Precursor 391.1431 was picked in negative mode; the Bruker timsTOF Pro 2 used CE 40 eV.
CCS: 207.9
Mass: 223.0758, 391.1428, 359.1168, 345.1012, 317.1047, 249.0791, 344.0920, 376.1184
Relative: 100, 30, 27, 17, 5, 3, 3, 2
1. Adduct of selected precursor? [M-H]-
2. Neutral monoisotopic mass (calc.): 392.1485
3. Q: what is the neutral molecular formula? C21H20N4O4
4. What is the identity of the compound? N-[1-(furan-2-yl)-2-methoxyethyl]-3-{1-methyl-2-oxo-1H,2H,4H-imidazo[4,5-b]pyridin-6-yl}benzamide
5. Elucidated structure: c1ccoc1C(COC)NC(=O)c1cccc(-c2c[nH]c3nc(=O)n(C)c-3c2)c1
